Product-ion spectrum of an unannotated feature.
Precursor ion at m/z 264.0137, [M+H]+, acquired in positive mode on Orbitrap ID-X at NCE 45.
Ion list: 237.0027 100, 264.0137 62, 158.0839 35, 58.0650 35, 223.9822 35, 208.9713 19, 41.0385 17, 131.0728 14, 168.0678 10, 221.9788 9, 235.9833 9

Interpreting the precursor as [M+H]+ gives M = 264.0137 - 1.0073, i.e. 263.0064 Da.
Elemental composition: C11H10BrN3, +2.3 ppm, RDBE 8.
Peak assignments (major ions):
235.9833 C9H7BrN3+, loss of ethylene (C2H4)
223.9822 C8H7BrN3+, loss of C3H4
208.9713 C8H6BrN2+, loss of C3H5N
168.0678 C11H8N2+, loss of BrH3N
58.0650 C3H8N+, loss of C8H3BrN2
41.0385 C3H5+, loss of C8H6BrN3
Parts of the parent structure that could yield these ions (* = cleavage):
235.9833 *CNc1ncnc2ccc(Br)cc12
223.9822 *Nc1ncnc2ccc(Br)cc12
208.9713 *c1ncnc2ccc(Br)cc12
58.0650 *NCC=C
The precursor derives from SMER28 (C11H10BrN3), SMILES C=CCNc1ncnc2ccc(Br)cc12.
